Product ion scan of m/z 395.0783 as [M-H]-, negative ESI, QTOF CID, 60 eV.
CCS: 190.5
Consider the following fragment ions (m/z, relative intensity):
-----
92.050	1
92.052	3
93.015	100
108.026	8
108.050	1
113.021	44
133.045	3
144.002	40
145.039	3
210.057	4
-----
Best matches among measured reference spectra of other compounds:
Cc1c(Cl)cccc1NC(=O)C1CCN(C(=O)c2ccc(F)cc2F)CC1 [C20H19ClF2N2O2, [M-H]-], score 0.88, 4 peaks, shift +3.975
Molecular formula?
C19H16ClF3N2O2
What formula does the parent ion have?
C19H15ClF3N2O2-
Write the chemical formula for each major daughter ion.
144.002 C6H4ClFN-; 113.021 C6H3F2-; 93.015 C6H2F-
Anyone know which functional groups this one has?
amide; benzene ring; piperidine; aryl fluoride; aryl chloride
Enter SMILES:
O=C(Nc1ccc(F)cc1Cl)C1CCN(C(=O)c2ccc(F)cc2F)CC1
